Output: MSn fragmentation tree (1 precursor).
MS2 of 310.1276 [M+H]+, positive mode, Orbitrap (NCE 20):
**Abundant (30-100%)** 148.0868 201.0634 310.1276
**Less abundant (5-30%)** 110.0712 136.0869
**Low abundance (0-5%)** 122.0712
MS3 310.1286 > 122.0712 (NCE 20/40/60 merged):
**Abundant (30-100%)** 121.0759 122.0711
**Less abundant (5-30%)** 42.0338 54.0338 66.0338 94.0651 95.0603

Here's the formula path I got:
C14H15F3N5+ -(C8H7F3N2)-> C6H8N3+
FORMULA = C14H14F3N5
SMILES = Cc1cc(NC2CN(c3cc(C(F)(F)F)ccn3)C2)ncn1
